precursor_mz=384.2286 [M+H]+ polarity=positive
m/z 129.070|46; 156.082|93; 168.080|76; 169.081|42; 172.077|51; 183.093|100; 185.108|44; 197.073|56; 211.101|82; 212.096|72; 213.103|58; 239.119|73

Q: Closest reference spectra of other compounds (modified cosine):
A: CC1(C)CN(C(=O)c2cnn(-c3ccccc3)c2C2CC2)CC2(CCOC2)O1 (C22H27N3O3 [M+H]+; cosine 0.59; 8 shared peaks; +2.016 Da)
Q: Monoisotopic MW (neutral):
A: 383.2209
Q: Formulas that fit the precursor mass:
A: C22H29N3O3 (+1.1 ppm), C16H30N7O2P (+3.8 ppm), C17H29F4N3O2 (+4.5 ppm), C18H25N9O (+8.1 ppm), C12H33N9OS2 (-9.5 ppm); 47 CHNOPSFCl formulas within 10 ppm
Q: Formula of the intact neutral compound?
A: C22H29N3O3
Q: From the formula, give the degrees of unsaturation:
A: 10
Q: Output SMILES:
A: c12ccccc1nc1c(c2C(=O)N(C)CC2(O)CCOCC2)CN(CC)CC1
Q: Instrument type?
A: Bruker timsTOF Pro 2
Q: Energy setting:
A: 60 eV
Q: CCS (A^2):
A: 195.2
